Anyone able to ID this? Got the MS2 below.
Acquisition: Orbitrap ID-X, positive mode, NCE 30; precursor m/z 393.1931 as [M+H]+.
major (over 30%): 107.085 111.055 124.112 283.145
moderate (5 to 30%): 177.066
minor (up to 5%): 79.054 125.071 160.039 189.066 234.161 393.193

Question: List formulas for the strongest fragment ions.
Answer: 283.145 C17H19N2O2+, 124.112 C8H14N+, 111.055 C5H7N2O+
Question: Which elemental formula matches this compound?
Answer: C22H24N4O3
Question: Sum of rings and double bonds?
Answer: 13
Question: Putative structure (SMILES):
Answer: Cc1cnc(OCC23CCCC2CN(C(=O)Cc2noc4ccccc24)C3)nc1
